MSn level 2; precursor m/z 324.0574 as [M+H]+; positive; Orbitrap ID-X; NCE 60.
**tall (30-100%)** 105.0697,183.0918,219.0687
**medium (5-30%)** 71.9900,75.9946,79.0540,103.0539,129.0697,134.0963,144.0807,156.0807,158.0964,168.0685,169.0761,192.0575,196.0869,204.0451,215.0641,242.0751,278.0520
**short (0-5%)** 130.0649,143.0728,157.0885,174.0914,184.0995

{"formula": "C14H14ClN3O2S", "groups": "carboxylic acid; aniline nitrogen; thioether; benzene ring; pyrimidine; aryl chloride", "smiles": "Cc1cccc(Nc2cc(Cl)nc(SCC(=O)O)n2)c1C", "name": "Pirinixic acid"}
